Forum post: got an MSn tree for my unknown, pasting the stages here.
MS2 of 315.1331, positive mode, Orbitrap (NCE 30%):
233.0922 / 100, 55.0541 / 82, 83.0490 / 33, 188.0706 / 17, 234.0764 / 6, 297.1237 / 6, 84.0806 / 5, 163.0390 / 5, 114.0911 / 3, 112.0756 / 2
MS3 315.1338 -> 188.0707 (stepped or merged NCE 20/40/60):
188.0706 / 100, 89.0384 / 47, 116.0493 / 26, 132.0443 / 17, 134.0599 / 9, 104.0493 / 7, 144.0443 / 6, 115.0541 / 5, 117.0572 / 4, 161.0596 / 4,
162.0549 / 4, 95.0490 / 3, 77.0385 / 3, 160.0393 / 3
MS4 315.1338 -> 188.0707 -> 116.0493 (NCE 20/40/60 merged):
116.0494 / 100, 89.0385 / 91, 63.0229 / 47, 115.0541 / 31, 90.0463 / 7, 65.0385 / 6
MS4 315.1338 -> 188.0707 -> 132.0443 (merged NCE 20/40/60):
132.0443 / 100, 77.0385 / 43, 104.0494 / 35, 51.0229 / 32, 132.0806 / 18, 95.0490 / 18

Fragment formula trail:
C17H19N2O4+ -(C6H9NO2)-> C11H10NO2+ -(C3H4O2)-> C8H6N+
C17H19N2O4+ -(C6H9NO2)-> C11H10NO2+ -(C3H4O)-> C8H6NO+
adduct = [M+H]+
formula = C17H18N2O4
smiles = O=C(NCc1cc(-c2ccc3c(c2)OCCO3)on1)C1CCC1
